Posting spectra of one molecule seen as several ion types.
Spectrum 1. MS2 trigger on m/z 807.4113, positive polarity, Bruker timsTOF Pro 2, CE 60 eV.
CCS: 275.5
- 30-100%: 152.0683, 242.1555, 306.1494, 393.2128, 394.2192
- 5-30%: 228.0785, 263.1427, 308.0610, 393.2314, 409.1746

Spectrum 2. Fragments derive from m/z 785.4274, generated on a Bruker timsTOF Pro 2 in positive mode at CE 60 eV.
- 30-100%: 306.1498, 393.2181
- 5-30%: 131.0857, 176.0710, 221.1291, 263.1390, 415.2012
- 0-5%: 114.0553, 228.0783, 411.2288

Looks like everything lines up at 392.2110 from 807.4113 as [2M+Na]+; 392.2101 from 785.4274 as [2M+H]+ neutral.
{"formula": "C24H28N2O3", "fragments": "from the [2M+Na]+ precursor, 306.1494 C20H20NO2+; 263.1427 C19H19O+; 228.0785 C15H11NNa+", "smiles": "Cc1c(NC(=O)CC2CCCc3ccccc32)cccc1C(=O)N1CCOCC1"}
